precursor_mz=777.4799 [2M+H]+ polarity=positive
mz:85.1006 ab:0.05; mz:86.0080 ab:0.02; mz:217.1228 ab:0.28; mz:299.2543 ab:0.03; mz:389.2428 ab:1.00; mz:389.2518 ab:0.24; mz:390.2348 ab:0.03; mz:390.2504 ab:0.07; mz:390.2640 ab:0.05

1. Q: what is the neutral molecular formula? C22H32N2O4
2. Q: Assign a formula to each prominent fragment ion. 389.2428 C22H33N2O4+; 217.1228 C14H17O2+; 85.1006 C6H13+
3. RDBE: 8
4. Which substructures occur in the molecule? carboxylic acid; amide; tertiary amine; benzene ring; piperidine
5. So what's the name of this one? 2-({1-[4-(cyclohexylmethoxy)benzoyl]piperidin-4-yl}(methyl)amino)acetic acid
6. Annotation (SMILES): CN(CC(=O)O)C1CCN(C(=O)c2ccc(OCC3CCCCC3)cc2)CC1
7. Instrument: Bruker timsTOF Pro 2
8. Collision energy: 20/40/60 eV combined
